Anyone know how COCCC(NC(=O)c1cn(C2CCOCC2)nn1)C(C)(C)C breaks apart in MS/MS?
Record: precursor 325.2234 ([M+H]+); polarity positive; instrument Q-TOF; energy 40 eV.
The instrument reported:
Tall, 30-100%	181.1342 86.0968 [C5H12N+] 97.1017 [C7H13+] 180.0777 [C8H10N3O2+] 152.0719 85.0652 [C5H9O+] 293.1980 [C15H25N4O2+]
Medium, 5-30%	113.0465 [C3H5N4O+] 197.1042 [C8H13N4O2+] 122.0609 85.0399 265.1923 96.0199 [C3H2N3O+] 209.1403 [C10H17N4O+] 94.0656 [C6H8N+] 265.1665 [C13H21N4O2+]
